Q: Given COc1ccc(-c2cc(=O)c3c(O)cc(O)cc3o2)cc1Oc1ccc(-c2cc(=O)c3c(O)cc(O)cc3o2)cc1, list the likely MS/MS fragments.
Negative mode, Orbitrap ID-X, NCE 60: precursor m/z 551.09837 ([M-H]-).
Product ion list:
strong (>30%): 255.02893 [C14H7O5-] 535.06482 [C30H15O10-] 283.02359 [C15H7O6-]
medium (5-30%): 151.00345 [C7H3O4-] 536.07214 [C30H16O10-] 467.07535 468.08249 252.04181 [C15H8O4-] 269.04425 [C15H9O5-] 268.03677 [C15H8O5-] 385.06973 107.01356 519.07007 [C30H15O9-] 284.03137 [C15H8O6-] 239.03389 [C14H7O4-] 227.03421 285.03900 [C15H9O6-]
weak (<5%): 211.03946 65.00299 479.07617
